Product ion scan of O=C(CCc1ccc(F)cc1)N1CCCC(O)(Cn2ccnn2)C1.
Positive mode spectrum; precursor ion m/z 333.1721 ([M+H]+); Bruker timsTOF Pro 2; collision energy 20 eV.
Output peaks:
96.081[100] "C6H10N+" / 109.045[2] "C7H6F+" / 114.092[10] "C6H12NO+" / 123.061[4] "C8H8F+" / 126.092[3] "C7H12NO+" / 155.118[6] / 165.114[6] / 183.125[62] / 234.130[23] "C14H17FNO+" / 246.129[6] "C15H17FNO+" / 264.141[6] "C15H19FNO2+" / 305.166[8] / 333.173[79] "C17H22FN4O2+"
